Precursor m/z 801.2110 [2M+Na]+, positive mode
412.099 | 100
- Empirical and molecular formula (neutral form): C18H14F3N5O2
- What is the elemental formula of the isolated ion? C36H28F6N10NaO4+
- Which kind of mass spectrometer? Bruker timsTOF Pro 2
- CE: 40 eV
- CCS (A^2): 264.7
